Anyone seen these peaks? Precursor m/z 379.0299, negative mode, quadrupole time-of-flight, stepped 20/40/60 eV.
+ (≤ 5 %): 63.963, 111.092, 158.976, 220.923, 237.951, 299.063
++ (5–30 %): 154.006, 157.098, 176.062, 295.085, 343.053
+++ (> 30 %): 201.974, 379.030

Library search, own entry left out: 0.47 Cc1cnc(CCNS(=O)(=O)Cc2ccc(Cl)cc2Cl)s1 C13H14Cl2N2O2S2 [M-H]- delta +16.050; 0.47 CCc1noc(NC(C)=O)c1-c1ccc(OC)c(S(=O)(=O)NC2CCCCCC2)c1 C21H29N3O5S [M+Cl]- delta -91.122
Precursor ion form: [M-H]-
What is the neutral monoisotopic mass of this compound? 380.0364
Formula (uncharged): C14H18Cl2N2O4S
Groups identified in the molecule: carboxylic acid; tertiary amine; sulfonamide; benzene ring; piperidine; aryl chloride
Tentative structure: O=C(O)CN1CCC(NS(=O)(=O)Cc2c(Cl)cccc2Cl)CC1
